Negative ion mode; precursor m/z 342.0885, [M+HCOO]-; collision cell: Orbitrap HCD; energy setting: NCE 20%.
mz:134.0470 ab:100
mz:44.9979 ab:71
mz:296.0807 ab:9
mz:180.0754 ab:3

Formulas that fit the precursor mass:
C19H11N3O (+0.3 ppm), C11H15N5O3S (+2.5 ppm), C7H14F2N7O2P (-3.9 ppm); 19 CHNOPSFCl formulas within 5 ppm
Identify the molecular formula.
C11H15N5O3S
Elemental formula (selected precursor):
C12H16N5O5S-
Q: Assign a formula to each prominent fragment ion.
134.0470 C5H4N5-
Characteristic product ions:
134.0470 = deprotonated adenine
Pathway, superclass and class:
Carbohydrates; Nucleosides
Which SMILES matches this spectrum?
CSCC1OC(n2cnc3c(N)ncnc32)C(O)C1O
Which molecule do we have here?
2-(6-aminopurin-9-yl)-5-(methylsulfanylmethyl)oxolane-3,4-diol
Natural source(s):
Homo sapiens, Ephedra distachya, Arabidopsis thaliana
